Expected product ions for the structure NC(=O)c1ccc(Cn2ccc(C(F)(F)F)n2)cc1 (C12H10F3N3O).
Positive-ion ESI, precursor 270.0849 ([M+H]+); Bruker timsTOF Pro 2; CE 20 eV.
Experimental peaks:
106.065, 16; 134.061, 100; 187.067, 3; 250.079, 11; 253.057, 6; 270.085, 5
Collision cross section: 161.0
